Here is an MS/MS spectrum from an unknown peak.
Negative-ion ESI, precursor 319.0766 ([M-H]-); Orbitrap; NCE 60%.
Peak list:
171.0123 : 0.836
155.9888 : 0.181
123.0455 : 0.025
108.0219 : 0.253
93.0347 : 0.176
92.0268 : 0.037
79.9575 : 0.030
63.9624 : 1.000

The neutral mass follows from [M-H]- as 319.0766 + 1.0073 = 320.0839 Da.
My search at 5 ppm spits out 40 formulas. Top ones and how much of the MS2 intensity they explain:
C12H17FN2O5S -1.1 ppm, 100%
C15H16N2O4S +2.5 ppm, 100%
C13H21O5PS -2.7 ppm, 100%
C14H21ClO4S -3.2 ppm, 100%
C11H20F3O3PS +5.0 ppm, 100%
Candidates C15H16N2O4S and C13H21O5PS share identical fragment coverage; final call C15H16N2O4S (+2.5 ppm, RDBE 9).
Interpretation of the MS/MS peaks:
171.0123 C7H7O3S-, loss of C8H8N2O
155.9888 C6H4O3S-, loss of C9H11N2O
93.0347 C6H5O-, loss of C9H10N2O3S
92.0268 C6H4O-, loss of C9H11N2O3S
79.9575 O3S-, loss of C15H15N2O
63.9624 O2S-, loss of C15H15N2O2
Interpreted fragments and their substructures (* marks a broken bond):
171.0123 *S(=O)(=O)c1ccc(OC)cc1
155.9888 *Oc1ccc(S(*)(=O)=O)cc1
93.0347 *Oc1ccc(*)cc1
92.0268 *Oc1ccc(*)cc1
The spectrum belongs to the C15H16N2O4S compound COc1ccc(S(=O)(=O)NNC(=O)c2ccccc2C)cc1.
